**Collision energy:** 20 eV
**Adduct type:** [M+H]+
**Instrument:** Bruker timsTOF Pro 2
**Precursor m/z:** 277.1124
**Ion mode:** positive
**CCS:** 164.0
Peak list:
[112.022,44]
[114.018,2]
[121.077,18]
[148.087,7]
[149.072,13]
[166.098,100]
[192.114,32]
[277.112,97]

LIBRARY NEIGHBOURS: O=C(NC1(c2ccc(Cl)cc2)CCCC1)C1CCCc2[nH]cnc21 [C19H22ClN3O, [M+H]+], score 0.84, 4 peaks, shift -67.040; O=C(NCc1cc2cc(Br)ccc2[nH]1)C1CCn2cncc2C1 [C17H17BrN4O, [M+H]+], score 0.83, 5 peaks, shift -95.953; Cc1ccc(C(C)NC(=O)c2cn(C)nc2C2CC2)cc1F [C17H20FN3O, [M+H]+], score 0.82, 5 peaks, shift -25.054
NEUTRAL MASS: 276.1045
CANDIDATE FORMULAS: C13H16N4OS (+2.3 ppm), C11H21N2O2PS (-3.7 ppm), C15H17ClN2O (+7.9 ppm); 25 CHNOPSFCl formulas within 10 ppm
FORMULA: C13H16N4OS
PRECURSOR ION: C13H17N4OS+
FRAGMENTS: 192.114 C10H14N3O+, 166.098 C8H12N3O+, 149.072 C8H9N2O+, 121.077 C7H9N2+, 112.022 C5H6NS+
SMILES: n1ccsc1C(C)NC(=O)c1cc(N(C)C)ccn1
